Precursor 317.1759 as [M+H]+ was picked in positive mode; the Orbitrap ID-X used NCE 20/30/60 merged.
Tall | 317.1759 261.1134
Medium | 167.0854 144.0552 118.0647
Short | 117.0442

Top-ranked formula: C20H20N4. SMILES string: CCC(C)n1c(-c2ccc(C)cc2)nc2nc3ccccc3nc21. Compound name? 1-sec-butyl-2-(4-methylphenyl)-1H-imidazo[4,5-b]quinoxaline.
